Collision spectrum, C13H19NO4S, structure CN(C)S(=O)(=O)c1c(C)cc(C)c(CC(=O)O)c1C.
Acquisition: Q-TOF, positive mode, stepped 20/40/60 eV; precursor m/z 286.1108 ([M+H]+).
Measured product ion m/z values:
(77.039, 7) / (79.055, 7) / (91.055, 30) / (93.070, 5) / (103.055, 5) / (105.070, 18) / (107.086, 10) / (115.055, 10) / (116.062, 13) / (121.102, 13) / (129.070, 4) / (131.086, 29) / (135.081, 14) / (149.096, 23) / (159.081, 20) / (177.092, 100) / (241.053, 4) / (286.111, 6)
CCS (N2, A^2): 157.0
